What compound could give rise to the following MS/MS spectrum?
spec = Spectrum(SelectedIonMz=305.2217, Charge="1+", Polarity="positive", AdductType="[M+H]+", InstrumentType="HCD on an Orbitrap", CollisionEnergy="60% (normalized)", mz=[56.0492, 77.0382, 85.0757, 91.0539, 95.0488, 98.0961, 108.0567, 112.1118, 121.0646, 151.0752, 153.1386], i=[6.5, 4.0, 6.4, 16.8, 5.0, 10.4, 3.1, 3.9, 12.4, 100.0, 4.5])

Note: [M+H]+ assumed; M = 305.2217 - 1.0073 = 304.2144 Da.
There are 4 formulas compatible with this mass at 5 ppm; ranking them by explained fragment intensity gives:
C18H28N2O2 -2.2 ppm, 100%
C11H28N8S -4.4 ppm, 76%
C11H25FN8O +2.9 ppm, 23%
C13H29ClN6 +0.7 ppm, 18%
Note: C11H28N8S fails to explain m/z 121.0646, but C18H28N2O2 accounts for it as C8H9O+.
On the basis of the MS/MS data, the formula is C18H28N2O2 (-2.2 ppm; 6 rings and double bonds).
Here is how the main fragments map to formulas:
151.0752 C9H11O2+, loss of C9H18N2
121.0646 C8H9O+, loss of C10H20N2O
98.0961 C6H12N+, loss of C12H17NO2
95.0488 C6H7O+, loss of C12H22N2O
91.0539 C7H7+, loss of C11H22N2O2; benzyl/tropylium
85.0757 C4H9N2+, loss of C14H20O2
56.0492 C3H6N+, loss of C15H23NO2
Proposed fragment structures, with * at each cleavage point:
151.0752 *Cc1cc(OC)cc(OC)c1
85.0757 *N1CCN(*)CC1
Conclusion: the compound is c1c(CN2CCN(C3CCCC3)CC2)cc(OC)cc1OC, formula C18H28N2O2.
